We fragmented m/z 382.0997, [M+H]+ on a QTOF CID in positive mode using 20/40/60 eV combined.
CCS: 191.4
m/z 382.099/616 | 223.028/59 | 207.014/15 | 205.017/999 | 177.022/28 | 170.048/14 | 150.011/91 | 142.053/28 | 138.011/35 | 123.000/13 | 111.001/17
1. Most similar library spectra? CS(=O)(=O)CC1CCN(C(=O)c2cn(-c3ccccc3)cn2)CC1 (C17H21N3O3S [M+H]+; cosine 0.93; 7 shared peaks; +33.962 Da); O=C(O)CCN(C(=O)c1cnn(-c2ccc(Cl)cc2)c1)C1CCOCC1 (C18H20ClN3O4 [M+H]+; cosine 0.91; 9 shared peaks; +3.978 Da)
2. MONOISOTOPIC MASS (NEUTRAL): 381.0914
3. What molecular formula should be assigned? C17H20ClN3O3S
4. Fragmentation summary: 205.017 C10H6ClN2O+
5. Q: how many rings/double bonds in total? 9
6. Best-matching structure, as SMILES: CS(=O)(=O)CC1CCN(C(=O)c2cn(-c3cccc(Cl)c3)cn2)CC1
7. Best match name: 1-[1-(3-chlorophenyl)-1H-imidazole-4-carbonyl]-4-(methanesulfonylmethyl)piperidine
